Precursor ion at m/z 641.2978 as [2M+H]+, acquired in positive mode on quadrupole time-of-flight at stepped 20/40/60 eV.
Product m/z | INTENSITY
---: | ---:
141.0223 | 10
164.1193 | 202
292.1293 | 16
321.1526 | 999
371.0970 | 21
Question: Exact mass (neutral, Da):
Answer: 320.1449
Question: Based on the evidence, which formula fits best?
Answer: C16H18F2N4O
Question: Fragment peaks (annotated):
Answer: 321.1526 C16H19F2N4O+
Question: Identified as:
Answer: 2,5-difluoro-N-(2-{5H,6H,7H,8H,9H-[1,2,4]triazolo[4,3-a]azepin-3-yl}ethyl)benzamide
Question: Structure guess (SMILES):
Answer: O=C(NCCc1nnc2n1CCCCC2)c1cc(F)ccc1F
